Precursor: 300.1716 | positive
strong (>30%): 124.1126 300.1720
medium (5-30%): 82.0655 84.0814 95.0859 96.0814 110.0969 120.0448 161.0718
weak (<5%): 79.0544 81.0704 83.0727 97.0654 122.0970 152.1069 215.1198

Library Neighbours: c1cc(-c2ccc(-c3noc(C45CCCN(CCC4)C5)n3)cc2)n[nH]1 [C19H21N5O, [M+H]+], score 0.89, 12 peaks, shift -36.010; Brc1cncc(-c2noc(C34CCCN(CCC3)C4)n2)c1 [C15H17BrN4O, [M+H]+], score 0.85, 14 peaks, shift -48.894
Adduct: [M+H]+
Neutral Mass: 299.1634
Formula: C17H21N3O2
Fragments: 161.0718 C9H9N2O+, 124.1126 C8H14N+, 122.0970 C8H12N+, 110.0969 C7H12N+, 96.0814 C6H10N+, 95.0859 C7H11+, 84.0814 C5H10N+, 82.0655 C5H8N+
Smiles: COc1ccccc1-c1noc(C23CCCN(CCC2)C3)n1
Instrument: Bruker timsTOF Pro 2
Collision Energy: 40 eV
Ccs: 178.2
